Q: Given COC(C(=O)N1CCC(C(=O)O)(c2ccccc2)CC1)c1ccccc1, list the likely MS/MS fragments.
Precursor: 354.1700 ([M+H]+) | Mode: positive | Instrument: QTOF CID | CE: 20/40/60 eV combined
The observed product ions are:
294.1493 999
91.0547 138
204.1023 81
158.0969 66
118.0660 50
322.1441 35
115.0546 24
129.0700 24
248.1438 24
CCS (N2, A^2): 180.4
